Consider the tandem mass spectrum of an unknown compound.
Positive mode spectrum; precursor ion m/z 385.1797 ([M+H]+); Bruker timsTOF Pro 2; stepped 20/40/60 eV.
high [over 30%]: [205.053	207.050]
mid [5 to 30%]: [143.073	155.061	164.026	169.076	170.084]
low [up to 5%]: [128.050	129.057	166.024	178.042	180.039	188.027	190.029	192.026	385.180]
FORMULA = C21H25ClN4O
SMILES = Cn1ccc(C(NC(=O)N2CC3C4CCC(C4)C3C2)c2ccc(Cl)cc2)n1
